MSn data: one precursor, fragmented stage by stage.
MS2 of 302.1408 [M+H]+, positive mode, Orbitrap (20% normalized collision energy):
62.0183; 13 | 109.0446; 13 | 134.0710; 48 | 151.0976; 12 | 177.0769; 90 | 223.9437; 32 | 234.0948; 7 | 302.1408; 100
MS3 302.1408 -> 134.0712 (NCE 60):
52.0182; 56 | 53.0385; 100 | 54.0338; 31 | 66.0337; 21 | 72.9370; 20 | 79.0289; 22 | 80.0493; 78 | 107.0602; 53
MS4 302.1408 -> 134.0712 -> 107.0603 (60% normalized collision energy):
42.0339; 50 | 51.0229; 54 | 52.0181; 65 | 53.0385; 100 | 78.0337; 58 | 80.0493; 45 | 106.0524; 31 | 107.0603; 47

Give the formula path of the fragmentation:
C15H17FN5O+ -(C8H9FN2O)-> C7H8N3+ -(CHN)-> C6H7N2+
Formula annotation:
C15H16FN5O
Candidate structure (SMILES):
O=C(NCc1ccc(F)cc1)NC1CN(c2cnccn2)C1
